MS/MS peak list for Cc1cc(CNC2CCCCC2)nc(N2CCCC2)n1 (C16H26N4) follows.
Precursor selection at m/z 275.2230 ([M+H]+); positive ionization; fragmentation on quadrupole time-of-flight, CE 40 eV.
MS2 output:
strong (>30%): 176.1189 [C10H14N3+] 193.1453 [C10H17N4+] 164.1188 [C9H14N3+]
medium (5-30%): 70.0655 [C4H8N+] 152.1186 83.0858 [C6H11+] 97.0765 107.0604 [C6H7N2+] 191.1298 [C10H15N4+] 122.0717 [C6H8N3+] 148.0875 [C8H10N3+] 161.0950 [C9H11N3+]
weak (<5%): 275.2239 [C16H27N4+] 82.0654 [C5H8N+] 162.1018 [C9H12N3+] 174.1032 [C10H12N3+]
